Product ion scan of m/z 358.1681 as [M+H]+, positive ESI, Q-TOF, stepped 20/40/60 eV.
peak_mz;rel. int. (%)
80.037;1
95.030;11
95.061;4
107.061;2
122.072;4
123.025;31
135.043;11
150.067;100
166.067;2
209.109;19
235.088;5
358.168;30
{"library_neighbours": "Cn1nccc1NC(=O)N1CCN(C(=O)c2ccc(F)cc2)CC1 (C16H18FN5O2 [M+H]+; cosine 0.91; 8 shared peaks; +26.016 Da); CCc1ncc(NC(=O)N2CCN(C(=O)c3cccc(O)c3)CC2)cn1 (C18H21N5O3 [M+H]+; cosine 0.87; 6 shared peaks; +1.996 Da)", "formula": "C18H20FN5O2", "fragments": "235.088 C12H12FN2O2+; 209.109 C11H14FN2O+; 150.067 C7H8N3O+; 123.025 C7H4FO+; 95.030 C6H4F+", "smiles": "CCc1ncc(NC(=O)N2CCN(C(=O)c3cccc(F)c3)CC2)cn1"}
